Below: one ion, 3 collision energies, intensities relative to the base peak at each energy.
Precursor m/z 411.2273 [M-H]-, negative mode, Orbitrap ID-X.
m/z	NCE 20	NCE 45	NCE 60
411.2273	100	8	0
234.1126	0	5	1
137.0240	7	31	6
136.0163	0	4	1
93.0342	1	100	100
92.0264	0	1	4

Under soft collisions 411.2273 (C24H31N2O4-) leads; under hard collisions 93.0342 (C6H5O-) leads.
1. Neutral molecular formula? C24H32N2O4
2. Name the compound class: Benzene and substituted derivatives / Benzoic acids and derivatives
3. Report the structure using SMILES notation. O=C(NC1CCC(Oc2ccc(C(=O)O)cc2)CC1)NC12CC3CC(CC(C3)C1)C2
4. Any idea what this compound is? trans-AUCB
